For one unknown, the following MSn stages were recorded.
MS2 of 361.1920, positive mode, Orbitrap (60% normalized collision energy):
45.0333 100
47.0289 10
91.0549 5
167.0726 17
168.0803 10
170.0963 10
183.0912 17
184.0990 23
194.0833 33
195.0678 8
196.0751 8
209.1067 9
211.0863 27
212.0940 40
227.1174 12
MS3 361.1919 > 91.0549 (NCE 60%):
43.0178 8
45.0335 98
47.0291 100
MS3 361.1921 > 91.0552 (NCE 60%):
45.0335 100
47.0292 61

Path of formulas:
C20H26FN2O3+ -(C16H18N2O2)-> C4H8FO+
C20H26FN2O3+ -(C16H18N2O2)-> C4H8FO+
Which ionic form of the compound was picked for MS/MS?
[M+H]+
Best-fit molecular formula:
C20H25FN2O3
Library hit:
Flobetapir
What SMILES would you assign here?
C(F)COCCOCCOc1ccc(C=Cc2ccc(NC)cc2)cn1
